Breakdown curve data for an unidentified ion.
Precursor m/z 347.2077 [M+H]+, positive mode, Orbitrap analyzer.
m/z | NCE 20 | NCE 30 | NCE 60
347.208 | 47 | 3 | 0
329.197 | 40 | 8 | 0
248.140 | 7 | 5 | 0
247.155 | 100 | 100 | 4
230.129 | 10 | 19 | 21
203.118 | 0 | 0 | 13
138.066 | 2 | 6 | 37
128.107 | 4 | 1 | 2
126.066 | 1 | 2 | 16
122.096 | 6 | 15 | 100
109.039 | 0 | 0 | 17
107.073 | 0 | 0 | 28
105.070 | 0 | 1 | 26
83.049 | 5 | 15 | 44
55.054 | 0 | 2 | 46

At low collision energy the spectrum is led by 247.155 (C13H19N4O+); at high energy, 122.096 (C8H12N+) takes over.
FORMULA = C18H26N4O3
SMILES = COc1ccnc(NCC23CC(NC(=O)C4CC4C)(C2)C(C)(C)O3)n1
